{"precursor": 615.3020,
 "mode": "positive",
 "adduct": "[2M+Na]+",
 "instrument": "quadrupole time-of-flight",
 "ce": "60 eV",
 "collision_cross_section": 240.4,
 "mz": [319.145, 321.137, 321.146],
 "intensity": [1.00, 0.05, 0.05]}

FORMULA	C15H24N2O2S
PRECURSOR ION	C30H48N4NaO4S2+
RDBE	5
